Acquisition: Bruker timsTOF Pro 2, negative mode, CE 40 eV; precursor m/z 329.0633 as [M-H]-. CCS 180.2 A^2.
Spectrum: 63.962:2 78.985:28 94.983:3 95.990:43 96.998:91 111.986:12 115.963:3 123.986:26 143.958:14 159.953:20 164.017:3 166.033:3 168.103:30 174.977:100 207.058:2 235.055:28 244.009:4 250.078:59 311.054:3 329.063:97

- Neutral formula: C13H18N2O4S2
- Proposed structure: O=C(Nc1sccc1S(C)(=O)=O)C(CC)N1CCCC1=O
